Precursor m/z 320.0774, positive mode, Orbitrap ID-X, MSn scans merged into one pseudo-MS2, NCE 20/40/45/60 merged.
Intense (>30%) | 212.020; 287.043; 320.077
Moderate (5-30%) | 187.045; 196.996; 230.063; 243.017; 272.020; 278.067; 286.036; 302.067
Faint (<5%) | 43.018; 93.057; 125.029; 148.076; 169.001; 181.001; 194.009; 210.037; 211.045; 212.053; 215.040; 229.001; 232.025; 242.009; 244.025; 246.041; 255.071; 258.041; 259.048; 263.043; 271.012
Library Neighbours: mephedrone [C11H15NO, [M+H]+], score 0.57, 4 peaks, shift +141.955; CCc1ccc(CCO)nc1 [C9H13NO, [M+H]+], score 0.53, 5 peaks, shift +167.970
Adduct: [M+H]+
Candidate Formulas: C16H17NO2S2 (+0.2 ppm), C13H13ClF3N3O (+0.6 ppm), C16H9N5O3 (-1.3 ppm), C10H20Cl2FN3OS (+4.1 ppm); 35 CHNOPSFCl formulas within 5 ppm
Formula: C16H17NO2S2
Fragments: 302.067 C16H16NOS2+, 287.043 C15H13NOS2+, 212.020 C9H10NOS2+
Neutral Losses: H2O (water) to 302.067
Groups: ketone, methoxy, thioether, benzene ring, pyridine
Smiles: COc1ccc(-n2c(C)cc(SC)c(C(C)=O)c2=S)cc1
